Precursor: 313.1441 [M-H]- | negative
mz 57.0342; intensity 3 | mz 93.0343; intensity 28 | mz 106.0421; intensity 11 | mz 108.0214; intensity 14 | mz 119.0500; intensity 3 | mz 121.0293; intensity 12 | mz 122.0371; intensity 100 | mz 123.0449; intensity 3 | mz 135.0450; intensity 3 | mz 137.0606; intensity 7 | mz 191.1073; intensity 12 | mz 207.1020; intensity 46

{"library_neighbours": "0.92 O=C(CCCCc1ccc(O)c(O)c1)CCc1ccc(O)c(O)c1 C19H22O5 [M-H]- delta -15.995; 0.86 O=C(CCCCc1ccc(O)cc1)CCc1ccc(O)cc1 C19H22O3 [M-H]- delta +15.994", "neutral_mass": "314.1518", "formula": "C19H22O4", "precursor_ion": "C19H21O4-", "fragments": "207.1020 C12H15O3-; 191.1073 C12H15O2-; 137.0606 C8H9O2-; 122.0371 C7H6O2-; 121.0293 C7H5O2-; 108.0214 C6H4O2-; 106.0421 C7H6O-; 93.0343 C6H5O-", "smiles": "O=C(CCCCc1ccc(O)cc1)CCc1ccc(O)c(O)c1", "instrument": "Orbitrap ID-X", "collision_energy": "NCE 60%"}
